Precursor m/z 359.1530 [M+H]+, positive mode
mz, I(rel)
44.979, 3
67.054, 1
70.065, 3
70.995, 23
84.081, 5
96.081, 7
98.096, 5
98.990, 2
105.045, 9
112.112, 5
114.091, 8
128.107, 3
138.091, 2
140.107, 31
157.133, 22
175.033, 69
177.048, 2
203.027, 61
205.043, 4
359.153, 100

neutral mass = 358.1463
candidate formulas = C18H22N4O2S (-1.7 ppm), C17H26O6S (+2.0 ppm), C11H25ClFN6O2P (+2.3 ppm), C12H27ClN4O4S (+4.4 ppm), C15H23FN4O3S (-4.9 ppm); 39 CHNOPSFCl formulas within 5 ppm
formula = C18H22N4O2S
diagnostic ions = 70.065 = pyrrolinium (proline/pyrrolidine immonium)
smiles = c1(-c2nc(CC(=O)NCC3CN4CCCC4CO3)cs2)ccccn1
instrument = Orbitrap ID-X
collision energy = merged NCE 15/20/30/60
